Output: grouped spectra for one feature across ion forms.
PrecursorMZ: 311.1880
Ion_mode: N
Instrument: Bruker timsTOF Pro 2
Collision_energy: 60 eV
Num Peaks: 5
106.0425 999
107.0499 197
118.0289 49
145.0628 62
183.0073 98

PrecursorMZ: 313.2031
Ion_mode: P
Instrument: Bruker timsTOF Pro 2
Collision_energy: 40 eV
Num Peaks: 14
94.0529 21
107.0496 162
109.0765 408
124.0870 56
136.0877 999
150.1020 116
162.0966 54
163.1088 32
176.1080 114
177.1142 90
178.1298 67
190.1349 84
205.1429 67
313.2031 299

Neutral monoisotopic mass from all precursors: 312.1953 from 311.1880 as [M-H]-; 312.1958 from 313.2031 as [M+H]+.
Question: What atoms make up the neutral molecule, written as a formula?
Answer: C18H24N4O
Question: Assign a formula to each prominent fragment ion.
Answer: from the [M+H]+ precursor, 176.1080 C11H14NO+, 150.1020 C8H12N3+, 136.0877 C7H10N3+, 109.0765 C6H9N2+, 107.0496 C7H7O+
Question: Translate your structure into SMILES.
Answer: CCc1cc(N2CCC(NCc3cccc(O)c3)CC2)ncn1
